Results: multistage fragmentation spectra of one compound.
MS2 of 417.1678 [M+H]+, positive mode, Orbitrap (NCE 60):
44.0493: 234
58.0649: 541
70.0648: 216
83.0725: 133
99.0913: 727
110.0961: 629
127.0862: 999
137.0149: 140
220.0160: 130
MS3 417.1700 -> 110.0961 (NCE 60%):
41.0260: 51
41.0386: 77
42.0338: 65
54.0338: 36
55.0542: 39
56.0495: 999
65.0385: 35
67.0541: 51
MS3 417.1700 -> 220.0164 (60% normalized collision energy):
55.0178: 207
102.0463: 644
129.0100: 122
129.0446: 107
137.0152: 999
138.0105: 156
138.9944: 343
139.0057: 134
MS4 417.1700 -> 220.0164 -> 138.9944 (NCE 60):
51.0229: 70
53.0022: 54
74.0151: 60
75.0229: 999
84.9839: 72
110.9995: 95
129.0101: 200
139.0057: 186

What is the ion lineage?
C21H26ClN4O3+ -(C14H14ClN3O3)-> C7H12N+
C21H26ClN4O3+ -(C10H19N3O)-> C11H7ClNO2+
Formula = C21H25ClN4O3
Smiles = CN1CCC(N2CCC(NC(=O)Cc3coc(-c4ccc(Cl)cc4)n3)CC2)C1=O
